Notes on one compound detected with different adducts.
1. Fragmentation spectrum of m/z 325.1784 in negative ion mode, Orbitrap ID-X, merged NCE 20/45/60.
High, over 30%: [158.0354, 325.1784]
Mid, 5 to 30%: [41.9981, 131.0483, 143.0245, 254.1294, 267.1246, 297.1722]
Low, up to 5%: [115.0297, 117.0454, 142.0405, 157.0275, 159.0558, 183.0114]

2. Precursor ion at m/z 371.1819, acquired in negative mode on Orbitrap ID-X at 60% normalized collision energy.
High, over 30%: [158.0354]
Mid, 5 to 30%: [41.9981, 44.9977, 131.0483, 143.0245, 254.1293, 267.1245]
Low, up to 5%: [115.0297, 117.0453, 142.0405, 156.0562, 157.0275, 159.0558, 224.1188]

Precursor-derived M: 326.1857 from 325.1784 as [M-H]-; 326.1837 from 371.1819 as [M+HCOO]-.
FORMULA: C17H22N6O
FRAGMENTS: from the [M-H]- precursor, 159.0558 C9H7N2O-; 115.0297 C7H3N2-; 41.9981 CNO-
SMILES: c1cc(NC(=O)N2CCC(C3CC3)C2)cc(-c2nnnn2CC)c1
